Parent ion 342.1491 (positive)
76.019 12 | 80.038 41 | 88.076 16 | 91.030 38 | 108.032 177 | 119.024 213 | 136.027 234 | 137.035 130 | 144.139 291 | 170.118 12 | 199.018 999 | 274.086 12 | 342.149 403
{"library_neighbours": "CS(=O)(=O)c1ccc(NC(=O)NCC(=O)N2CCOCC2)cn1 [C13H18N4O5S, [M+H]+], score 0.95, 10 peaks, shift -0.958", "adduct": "[M+H]+", "neutral_mass": "341.1409", "candidate_formulas": "C13H17F2N7O2 (+1.9 ppm), C13H28NO5PS (-2.2 ppm), C15H23N3O4S (+2.6 ppm), C12H25Cl2N5O2 (+9.7 ppm); 54 CHNOPSFCl formulas within 10 ppm", "formula": "C15H23N3O4S", "smiles": "CC(C)C1CN(C(=O)Nc2ccc(S(C)(=O)=O)nc2)CCCO1", "name": "N-(6-methanesulfonylpyridin-3-yl)-2-(propan-2-yl)-1,4-oxazepane-4-carboxamide", "instrument": "Bruker timsTOF Pro 2", "collision_energy": "20/40/60 eV combined", "ccs": "188.3"}
